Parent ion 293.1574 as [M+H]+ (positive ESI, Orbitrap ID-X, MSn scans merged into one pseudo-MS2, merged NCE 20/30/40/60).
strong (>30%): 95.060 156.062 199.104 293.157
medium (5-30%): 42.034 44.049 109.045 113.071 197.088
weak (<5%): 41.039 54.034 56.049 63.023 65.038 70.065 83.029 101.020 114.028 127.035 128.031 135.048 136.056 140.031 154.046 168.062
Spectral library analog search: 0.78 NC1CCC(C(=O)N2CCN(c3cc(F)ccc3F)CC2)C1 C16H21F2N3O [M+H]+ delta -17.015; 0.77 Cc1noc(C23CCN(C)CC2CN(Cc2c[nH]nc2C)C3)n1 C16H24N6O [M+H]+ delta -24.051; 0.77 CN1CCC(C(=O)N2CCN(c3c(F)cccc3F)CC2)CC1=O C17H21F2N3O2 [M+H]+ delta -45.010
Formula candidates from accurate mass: C15H18F2N4 (+0.6 ppm), C14H25FO3S (-2.5 ppm), C10H16N10O (-2.5 ppm), C12H25ClN4S (+4.4 ppm); 8 CHNOPSFCl formulas within 5 ppm
From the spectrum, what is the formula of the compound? C15H18F2N4
Ion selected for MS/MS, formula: C15H19F2N4+
Notable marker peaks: 109.045 = fluorobenzyl
Q: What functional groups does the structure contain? tertiary amine; aniline nitrogen; benzene ring; piperazine; pyrazole; aryl fluoride
Tentative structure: Cc1cc(CN2CCN(c3cccc(F)c3F)CC2)n[nH]1
